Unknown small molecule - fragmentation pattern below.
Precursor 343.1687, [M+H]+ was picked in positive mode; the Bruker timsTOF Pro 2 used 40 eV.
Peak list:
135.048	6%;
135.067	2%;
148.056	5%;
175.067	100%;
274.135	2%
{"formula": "C17H19FN6O", "smiles": "COC1CC(c2ncn[nH]2)N(Cc2ccn(-c3ccccc3F)n2)C1"}
